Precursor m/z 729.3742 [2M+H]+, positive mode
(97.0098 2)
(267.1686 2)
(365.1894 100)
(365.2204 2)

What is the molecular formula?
C19H28N2O3S
So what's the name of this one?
N-{6-azaspiro[2.5]octan-1-yl}-2-[(oxolan-3-yl)methoxy]-N-[(thiophen-3-yl)methyl]acetamide
Can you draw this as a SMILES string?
O=C(COCC1CCOC1)N(Cc1ccsc1)C1CC12CCNCC2
Instrument:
Bruker timsTOF Pro 2
Collision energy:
stepped 20/40/60 eV
Collision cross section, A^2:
274.0
